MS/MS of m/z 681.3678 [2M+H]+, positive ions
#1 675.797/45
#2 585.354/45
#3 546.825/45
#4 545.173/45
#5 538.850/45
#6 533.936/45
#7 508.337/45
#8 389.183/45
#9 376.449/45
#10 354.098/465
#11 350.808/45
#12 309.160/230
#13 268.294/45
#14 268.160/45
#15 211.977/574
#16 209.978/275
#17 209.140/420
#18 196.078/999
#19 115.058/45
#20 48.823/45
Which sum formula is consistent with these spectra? C20H24N2O3
What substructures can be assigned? amide, methoxy, benzene ring, pyridine, pyrrolidine
Chemical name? 2-{3-[(2S,4S)-4-methoxy-2-(methoxymethyl)pyrrolidine-1-carbonyl]-2-methylphenyl}pyridine
Structure, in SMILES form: COCC1CC(OC)CN1C(=O)c1cccc(-c2ccccn2)c1C
Which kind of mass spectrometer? Bruker timsTOF Pro 2
Energy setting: 60 eV
Collision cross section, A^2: 256.7
